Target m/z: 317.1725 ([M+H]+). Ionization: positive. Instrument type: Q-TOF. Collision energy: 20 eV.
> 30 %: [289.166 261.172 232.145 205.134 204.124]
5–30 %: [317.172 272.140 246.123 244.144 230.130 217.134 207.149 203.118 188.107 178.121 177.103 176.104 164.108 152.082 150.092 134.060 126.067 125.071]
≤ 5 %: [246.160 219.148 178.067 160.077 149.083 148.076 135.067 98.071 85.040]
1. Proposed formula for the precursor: C15H21N6O2+
2. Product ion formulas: 207.149 C12H19N2O+, 205.134 C12H17N2O+, 203.118 C12H15N2O+, 188.107 C12H14NO+, 177.103 C10H13N2O+, 164.108 C10H14NO+, 150.092 C9H12NO+, 125.071 C6H9N2O+
3. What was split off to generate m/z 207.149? C3H2N4O
4. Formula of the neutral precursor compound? C15H20N6O2
5. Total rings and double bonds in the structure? 9
6. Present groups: amide; aniline nitrogen; benzene ring; piperazine
7. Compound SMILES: CCOc1ccccc1N1CCN(C(=O)Cn2cnnn2)CC1
